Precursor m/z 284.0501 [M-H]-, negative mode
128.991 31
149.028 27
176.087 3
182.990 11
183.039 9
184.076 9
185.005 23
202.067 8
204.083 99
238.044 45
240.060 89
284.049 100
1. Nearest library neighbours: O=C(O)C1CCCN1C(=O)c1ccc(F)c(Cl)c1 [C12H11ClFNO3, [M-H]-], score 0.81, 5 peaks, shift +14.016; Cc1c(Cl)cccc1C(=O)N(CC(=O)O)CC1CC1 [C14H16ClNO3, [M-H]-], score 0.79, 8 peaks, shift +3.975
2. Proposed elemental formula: C13H13ClFNO3
3. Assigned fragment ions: 240.060 C12H12ClFNO-; 238.044 C12H10ClFNO-; 204.083 C12H11FNO-; 149.028 C8H4FNO-; 128.991 C6H3ClF-
4. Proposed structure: O=C(O)CN(CC1CC1)C(=O)c1ccc(F)c(Cl)c1
5. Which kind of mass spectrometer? Bruker timsTOF Pro 2
6. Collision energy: stepped 20/40/60 eV
7. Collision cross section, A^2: 164.9
